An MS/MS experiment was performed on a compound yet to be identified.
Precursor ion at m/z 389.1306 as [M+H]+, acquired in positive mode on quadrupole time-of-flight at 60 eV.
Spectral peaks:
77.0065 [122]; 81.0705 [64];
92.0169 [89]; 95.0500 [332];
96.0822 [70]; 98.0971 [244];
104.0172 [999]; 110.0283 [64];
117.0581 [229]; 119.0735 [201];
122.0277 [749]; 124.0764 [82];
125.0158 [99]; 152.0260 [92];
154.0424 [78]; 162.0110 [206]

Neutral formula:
C17H25ClN2O4S
Any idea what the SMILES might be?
C1CN(C(=O)NCC(OC)c2ccc(Cl)cc2)CCC(C)(C)S1(=O)=O
